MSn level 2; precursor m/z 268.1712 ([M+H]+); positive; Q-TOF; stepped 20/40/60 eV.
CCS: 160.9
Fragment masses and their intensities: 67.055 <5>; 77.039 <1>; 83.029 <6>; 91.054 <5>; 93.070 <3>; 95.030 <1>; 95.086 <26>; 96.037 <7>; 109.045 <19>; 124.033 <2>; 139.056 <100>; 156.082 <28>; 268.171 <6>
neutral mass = 267.1635
precursor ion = C15H23FNO2+
fragments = 156.082 C8H11FNO+; 139.056 C8H8FO+; 95.086 C7H11+
diagnostic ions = 109.045 = fluorobenzyl; 91.054 = benzyl/tropylium
formula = C15H22FNO2
rdbe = 5
groups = alcohol; methoxy; secondary amine; benzene ring; aryl fluoride
smiles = COc1ccc(F)c(CNC2(CCO)CCCC2)c1
